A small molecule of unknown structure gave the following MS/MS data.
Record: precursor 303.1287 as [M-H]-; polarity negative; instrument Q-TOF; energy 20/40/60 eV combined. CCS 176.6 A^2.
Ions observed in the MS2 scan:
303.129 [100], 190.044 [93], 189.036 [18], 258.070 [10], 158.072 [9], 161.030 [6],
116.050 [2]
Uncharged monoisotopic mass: 304.1358. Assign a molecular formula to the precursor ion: C15H19N4OS-. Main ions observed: 258.070 C13H12N3OS-, 190.044 C9H8N3S-, 158.072 C9H8N3-. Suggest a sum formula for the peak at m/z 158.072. C9H8N3-. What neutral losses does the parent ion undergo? C2H7N (dimethylamine or ethylamine) to 258.070. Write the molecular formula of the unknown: C15H20N4OS. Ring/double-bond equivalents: 8. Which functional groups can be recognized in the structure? amide, thioether, benzene ring. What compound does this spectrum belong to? N,N-dimethyl-4-{[5-(4-methylphenyl)-4H-1,2,4-triazol-3-yl]sulfanyl}butanamide. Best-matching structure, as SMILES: Cc1ccc(-c2nnc(SCCCC(=O)N(C)C)[nH]2)cc1.
